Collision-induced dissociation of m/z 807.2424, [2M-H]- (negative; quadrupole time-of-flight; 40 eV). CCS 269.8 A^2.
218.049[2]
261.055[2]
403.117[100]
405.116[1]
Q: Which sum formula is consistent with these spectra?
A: C19H21ClN4O4
Q: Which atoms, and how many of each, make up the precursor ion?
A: C38H41Cl2N8O8-
Q: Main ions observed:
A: 403.117 C19H20ClN4O4-
